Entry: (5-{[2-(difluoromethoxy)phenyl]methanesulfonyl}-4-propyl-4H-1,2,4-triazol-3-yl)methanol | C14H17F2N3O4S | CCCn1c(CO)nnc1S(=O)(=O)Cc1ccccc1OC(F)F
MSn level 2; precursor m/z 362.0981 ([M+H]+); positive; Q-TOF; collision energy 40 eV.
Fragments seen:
ABUNDANT (> 30 %):
109.0454 157.0467
LESS ABUNDANT (5–30 %):
91.0550 115.0553 142.0658 170.0609 170.0717 171.0702 218.0734
LOW ABUNDANCE (≤ 5 %):
83.0299 107.0499 116.0504 119.0495 142.0526 149.0400 150.0485 164.0513 184.0577 190.0668 238.0793
